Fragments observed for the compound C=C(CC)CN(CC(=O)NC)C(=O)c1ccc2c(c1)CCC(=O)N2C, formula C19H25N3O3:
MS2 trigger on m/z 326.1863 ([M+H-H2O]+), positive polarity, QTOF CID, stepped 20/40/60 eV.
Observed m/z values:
91.0541 (38, C7H7+), 115.0544 (232, C9H7+), 127.0542 (57), 128.0625 (319), 131.0854 (34), 143.0495 (259, C10H7O+), 143.0860 (123), 171.0809 (538, C12H11O+), 188.1074 (999, C12H14NO+), 308.1754 (48), 326.1863 (347, C19H24N3O2+)
Ion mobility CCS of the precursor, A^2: 175.8
